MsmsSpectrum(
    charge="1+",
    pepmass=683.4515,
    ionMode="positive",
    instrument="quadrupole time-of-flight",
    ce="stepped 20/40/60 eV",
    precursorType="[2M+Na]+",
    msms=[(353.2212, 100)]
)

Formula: C20H30N2O2
